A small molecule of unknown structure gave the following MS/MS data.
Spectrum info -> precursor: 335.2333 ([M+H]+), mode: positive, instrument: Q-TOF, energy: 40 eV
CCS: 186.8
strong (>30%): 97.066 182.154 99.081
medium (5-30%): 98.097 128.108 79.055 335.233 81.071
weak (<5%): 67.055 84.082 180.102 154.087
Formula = C19H30N2O3
Groups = methoxy, tertiary amine, aniline nitrogen, benzene ring, piperidine
Smiles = COc1cc(NC2CCN(CC3CCOCC3)CC2)cc(OC)c1
Name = N-(3,5-dimethoxyphenyl)-1-[(oxan-4-yl)methyl]piperidin-4-amine
